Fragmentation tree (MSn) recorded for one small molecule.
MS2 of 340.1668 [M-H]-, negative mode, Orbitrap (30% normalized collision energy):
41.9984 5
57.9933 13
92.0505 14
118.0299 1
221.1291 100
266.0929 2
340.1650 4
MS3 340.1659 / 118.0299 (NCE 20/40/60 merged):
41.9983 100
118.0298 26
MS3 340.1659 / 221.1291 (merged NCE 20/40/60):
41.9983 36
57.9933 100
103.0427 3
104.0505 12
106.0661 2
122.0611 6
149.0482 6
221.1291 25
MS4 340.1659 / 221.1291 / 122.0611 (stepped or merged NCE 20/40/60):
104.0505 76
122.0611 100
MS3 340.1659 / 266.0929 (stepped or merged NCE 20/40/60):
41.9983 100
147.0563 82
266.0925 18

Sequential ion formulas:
C19H22N3O3-, minus C12H18N2O2 gives C7H4NO-
C19H22N3O3-, minus C7H5NO gives C12H17N2O2-, minus C5H9NO gives C7H8NO-
C19H22N3O3-, minus C4H10O gives C15H12N3O2-
FORMULA: C19H23N3O3
SMILES: CCCCN(Cc1ccc(C(=O)NO)cc1)C(=O)Nc1ccccc1
NAME: Nexturastat A
